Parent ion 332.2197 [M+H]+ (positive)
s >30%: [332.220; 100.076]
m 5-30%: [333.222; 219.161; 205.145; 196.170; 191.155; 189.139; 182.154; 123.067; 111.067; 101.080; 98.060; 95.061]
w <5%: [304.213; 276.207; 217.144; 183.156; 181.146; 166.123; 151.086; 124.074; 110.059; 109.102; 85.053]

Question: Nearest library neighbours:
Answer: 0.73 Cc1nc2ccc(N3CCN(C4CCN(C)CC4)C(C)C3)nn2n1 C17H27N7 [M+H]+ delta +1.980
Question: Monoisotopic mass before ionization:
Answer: 331.2121
Question: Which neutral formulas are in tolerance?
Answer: C16H25N7O (+1.1 ppm), C16H33N3S2 (+2.5 ppm), C21H27F2N (+3.8 ppm), C18H31F2NS (-6.4 ppm); 16 CHNOPSFCl formulas within 10 ppm
Question: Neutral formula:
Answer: C16H25N7O
Question: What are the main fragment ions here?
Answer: 196.170 C12H22NO+; 191.155 C12H19N2+; 182.154 C11H20NO+; 166.123 C10H16NO+; 100.076 C5H10NO+; 98.060 C5H8NO+
Question: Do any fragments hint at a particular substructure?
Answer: 100.076 = methylene-morpholinium
Question: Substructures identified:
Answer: tertiary amine; morpholine
Question: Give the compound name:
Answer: N-({1-[(morpholin-4-yl)methyl]cyclohexyl}methyl)-[1,2,3,4]tetrazolo[1,5-b]pyridazin-6-amine
Question: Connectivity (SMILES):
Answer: c1cc2nnnn2nc1NCC1(CN2CCOCC2)CCCCC1
Question: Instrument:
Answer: Bruker timsTOF Pro 2
Question: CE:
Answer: 20 eV
Question: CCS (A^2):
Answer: 174.9
